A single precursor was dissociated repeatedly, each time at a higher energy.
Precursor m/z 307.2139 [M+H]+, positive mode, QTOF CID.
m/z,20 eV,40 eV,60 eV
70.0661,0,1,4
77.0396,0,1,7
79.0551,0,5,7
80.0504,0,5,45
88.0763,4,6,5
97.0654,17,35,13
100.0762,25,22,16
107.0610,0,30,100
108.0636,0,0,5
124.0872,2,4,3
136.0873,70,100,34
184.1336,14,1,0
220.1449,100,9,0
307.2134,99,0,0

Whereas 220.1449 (C12H18N3O+) is the most intense fragment under gentle conditions, 107.0610 (C6H7N2+) prevails under harsh ones.
1. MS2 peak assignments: 220.1449 C12H18N3O+, 184.1336 C10H18NO2+, 136.0873 C7H10N3+, 107.0610 C6H7N2+, 100.0762 C5H10NO+, 97.0654 C6H9O+, 80.0504 C5H6N+
2. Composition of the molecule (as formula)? C16H26N4O2
3. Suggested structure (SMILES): Cc1cnc(C)c(NCC2(N3CCOCC3)CCCOC2)n1
